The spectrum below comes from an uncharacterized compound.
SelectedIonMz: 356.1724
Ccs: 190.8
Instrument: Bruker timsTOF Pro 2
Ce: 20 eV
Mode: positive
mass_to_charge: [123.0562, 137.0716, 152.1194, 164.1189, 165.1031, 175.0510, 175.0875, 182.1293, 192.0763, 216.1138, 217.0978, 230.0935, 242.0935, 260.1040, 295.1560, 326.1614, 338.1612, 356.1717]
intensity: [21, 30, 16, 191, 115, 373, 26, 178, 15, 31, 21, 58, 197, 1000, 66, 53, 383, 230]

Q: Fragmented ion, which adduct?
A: [M+H]+
Q: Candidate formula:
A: C18H21N5O3
Q: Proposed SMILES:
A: COc1cccc2c(C(=O)NC3CCOC3c3cnn(C)c3C)n[nH]c12
